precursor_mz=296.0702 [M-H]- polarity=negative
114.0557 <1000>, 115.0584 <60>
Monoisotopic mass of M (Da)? 297.0768
Formulas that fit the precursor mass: C7H16ClN7O2S (0.0 ppm), C14H16ClNO4 (+2.3 ppm), C12H12FN3O5 (+4.6 ppm), C8H16F4NO4P (+7.3 ppm), C11H20ClNO4S (-9.0 ppm); 47 CHNOPSFCl formulas within 10 ppm
Which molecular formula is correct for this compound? C14H16ClNO4
Key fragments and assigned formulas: 114.0557 C5H8NO2-
How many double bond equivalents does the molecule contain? 7
What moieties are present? carboxylic acid; amide; methoxy; benzene ring; pyrrolidine; aryl chloride
Structure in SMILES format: COc1ccc(CC(=O)N2CCCC2C(=O)O)c(Cl)c1
Instrument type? Bruker timsTOF Pro 2
Collision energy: 60 eV
